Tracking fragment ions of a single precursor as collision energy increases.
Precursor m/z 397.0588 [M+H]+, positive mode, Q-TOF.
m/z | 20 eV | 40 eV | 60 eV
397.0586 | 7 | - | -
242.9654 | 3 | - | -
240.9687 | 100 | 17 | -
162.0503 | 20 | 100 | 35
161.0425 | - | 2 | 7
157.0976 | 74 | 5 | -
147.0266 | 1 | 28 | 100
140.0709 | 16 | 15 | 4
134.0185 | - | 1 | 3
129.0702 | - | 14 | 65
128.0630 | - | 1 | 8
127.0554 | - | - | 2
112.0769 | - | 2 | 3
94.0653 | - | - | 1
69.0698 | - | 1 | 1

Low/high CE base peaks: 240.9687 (C10H10BrS+) / 147.0266 (C9H7S+).
{"fragments": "240.9687 C10H10BrS+, 162.0503 C10H10S+, 157.0976 C7H13N2O2+, 147.0266 C9H7S+, 140.0709 C7H10NO2+", "formula": "C17H21BrN2O2S", "smiles": "CC1CC(C(=O)NC2c3cc(Br)ccc3SCC2C)CC(=O)N1"}
